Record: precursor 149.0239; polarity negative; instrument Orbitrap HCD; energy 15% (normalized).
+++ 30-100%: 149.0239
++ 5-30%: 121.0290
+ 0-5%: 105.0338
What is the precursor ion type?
[M-H]-
Which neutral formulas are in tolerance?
C6H8F2S (-2.0 ppm), C3H7ClN4O (+2.3 ppm), C8H6O3 (-3.4 ppm)
Suggest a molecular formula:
C8H6O3
Determine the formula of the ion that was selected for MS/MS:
C8H5O3-
double_bond_equivalents:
6
Any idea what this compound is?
Benzoylformic acid
Elucidated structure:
O=C(O)C(=O)c1ccccc1
